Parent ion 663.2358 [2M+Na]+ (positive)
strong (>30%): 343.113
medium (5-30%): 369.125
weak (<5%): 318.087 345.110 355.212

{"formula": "C13H24N2O3S2", "instrument": "Bruker timsTOF Pro 2", "collision_energy": "20 eV", "ccs": "248.1"}
